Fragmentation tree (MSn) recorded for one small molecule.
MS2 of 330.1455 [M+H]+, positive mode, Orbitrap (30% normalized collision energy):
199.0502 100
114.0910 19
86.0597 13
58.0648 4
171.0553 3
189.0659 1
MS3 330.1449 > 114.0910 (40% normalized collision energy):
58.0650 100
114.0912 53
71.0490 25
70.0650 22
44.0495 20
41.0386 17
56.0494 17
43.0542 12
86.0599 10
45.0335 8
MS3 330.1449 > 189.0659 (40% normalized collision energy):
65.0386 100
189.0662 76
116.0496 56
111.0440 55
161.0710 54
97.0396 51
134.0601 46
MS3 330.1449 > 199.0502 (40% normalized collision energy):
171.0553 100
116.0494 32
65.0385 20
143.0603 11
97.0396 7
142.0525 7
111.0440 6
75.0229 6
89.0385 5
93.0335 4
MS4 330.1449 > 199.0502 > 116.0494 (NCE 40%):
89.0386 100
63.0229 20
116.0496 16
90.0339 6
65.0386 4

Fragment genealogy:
C17H20N3O4+ -(C11H8N2O3)-> C6H12NO+
C17H20N3O4+ -(C6H13NO2)-> C11H7N2O2+ -(C3HNO2)-> C8H6N+
Q: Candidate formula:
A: C17H19N3O4
Q: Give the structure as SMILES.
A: O=C(c1cccc(Oc2cnccn2)c1)N1CCOCC1CCO
